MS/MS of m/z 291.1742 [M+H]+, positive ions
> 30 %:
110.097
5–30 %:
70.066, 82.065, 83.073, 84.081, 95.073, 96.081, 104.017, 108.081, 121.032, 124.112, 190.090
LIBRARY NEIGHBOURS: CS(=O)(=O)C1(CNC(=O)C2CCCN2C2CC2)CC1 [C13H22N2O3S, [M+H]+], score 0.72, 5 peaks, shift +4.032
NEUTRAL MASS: 290.1664
FORMULA: C13H26N2O3S
FRAGMENTS: 190.090 C8H16NO2S+, 110.097 C7H12N+, 104.017 C3H6NOS+, 83.073 C5H9N+, 82.065 C5H8N+
SMILES: CC(C(=O)NC(C)CC)N1CCC(C)S(=O)(=O)CC1
INSTRUMENT: Bruker timsTOF Pro 2
COLLISION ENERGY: 60 eV
CCS: 169.6
